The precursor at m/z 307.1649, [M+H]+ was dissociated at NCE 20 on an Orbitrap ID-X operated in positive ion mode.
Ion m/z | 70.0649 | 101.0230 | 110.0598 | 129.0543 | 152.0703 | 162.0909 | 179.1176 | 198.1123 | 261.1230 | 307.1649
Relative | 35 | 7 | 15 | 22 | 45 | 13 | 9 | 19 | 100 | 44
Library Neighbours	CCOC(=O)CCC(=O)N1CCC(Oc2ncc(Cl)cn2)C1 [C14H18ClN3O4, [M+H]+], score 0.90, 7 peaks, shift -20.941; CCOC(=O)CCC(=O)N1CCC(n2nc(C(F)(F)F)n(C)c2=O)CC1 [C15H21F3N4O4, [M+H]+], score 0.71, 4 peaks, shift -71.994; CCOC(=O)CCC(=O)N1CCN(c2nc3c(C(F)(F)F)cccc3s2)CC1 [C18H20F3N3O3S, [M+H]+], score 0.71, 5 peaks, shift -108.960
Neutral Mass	306.1580
Candidate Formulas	C16H22N2O4 (-1.1 ppm), C10H23N6O3P (+2.3 ppm), C16H28ClFS (-2.6 ppm), C9H22N8O2S (-3.3 ppm); 13 CHNOPSFCl formulas within 5 ppm
Formula	C16H22N2O4
Precursor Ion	C16H23N2O4+
Fragments	261.1230 C14H17N2O3+; 152.0703 C8H10NO2+; 70.0649 C4H8N+
Diagnostic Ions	70.0649 = pyrrolinium (proline/pyrrolidine immonium)
Smiles	CCOC(=O)CCC(=O)N1CCC(Oc2ccc(C)cn2)C1
